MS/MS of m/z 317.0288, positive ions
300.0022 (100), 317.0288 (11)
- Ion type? [M+H]+
- Formula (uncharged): C15H13BrN2O
- What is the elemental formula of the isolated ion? C15H14BrN2O+
- Product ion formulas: 300.0022 C15H11BrNO+
- Precursor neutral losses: H3N (ammonia) to 300.0022
- Best-matching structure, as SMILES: CC1(c2ccc(Br)cc2)NC(=O)c2ccccc2N1
- Instrument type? Orbitrap ID-X
- Collision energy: 20% (normalized)
